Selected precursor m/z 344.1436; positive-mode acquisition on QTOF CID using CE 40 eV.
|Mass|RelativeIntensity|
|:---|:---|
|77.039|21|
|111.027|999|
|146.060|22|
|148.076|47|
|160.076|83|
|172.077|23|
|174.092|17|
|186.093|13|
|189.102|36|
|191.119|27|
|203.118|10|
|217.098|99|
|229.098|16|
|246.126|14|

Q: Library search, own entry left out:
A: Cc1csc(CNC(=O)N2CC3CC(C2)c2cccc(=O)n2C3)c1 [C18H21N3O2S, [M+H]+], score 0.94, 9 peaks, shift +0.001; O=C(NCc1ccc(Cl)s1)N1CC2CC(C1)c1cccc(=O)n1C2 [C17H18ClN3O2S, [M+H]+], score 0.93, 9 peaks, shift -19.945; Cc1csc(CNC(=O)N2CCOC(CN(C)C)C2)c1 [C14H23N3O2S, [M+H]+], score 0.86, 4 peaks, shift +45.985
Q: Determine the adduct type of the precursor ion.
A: [M+H]+
Q: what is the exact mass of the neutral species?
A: 343.1354
Q: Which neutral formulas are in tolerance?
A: C16H15F2N7 (+1.8 ppm), C18H21N3O2S (+2.6 ppm), C11H24ClFN5O2P (+6.7 ppm), C18H18FN3O3 (+9.0 ppm); 60 CHNOPSFCl formulas within 10 ppm
Q: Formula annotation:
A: C18H21N3O2S
Q: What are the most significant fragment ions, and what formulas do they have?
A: 217.098 C12H13N2O2+; 160.076 C10H10NO+; 111.027 C6H7S+
Q: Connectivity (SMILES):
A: Cc1cscc1CNC(=O)N1CC2CC(C1)c1cccc(=O)n1C2
